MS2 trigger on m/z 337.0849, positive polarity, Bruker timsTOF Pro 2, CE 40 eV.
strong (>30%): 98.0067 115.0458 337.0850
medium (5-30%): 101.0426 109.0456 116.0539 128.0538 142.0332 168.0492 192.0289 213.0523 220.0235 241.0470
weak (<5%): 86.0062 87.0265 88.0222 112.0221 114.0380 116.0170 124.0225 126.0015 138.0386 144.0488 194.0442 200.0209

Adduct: [M+H]+
Formula: C16H17FN2OS2
Smiles: O=C(c1cnc(Cc2ccc(F)cc2)s1)N1CCCSCC1
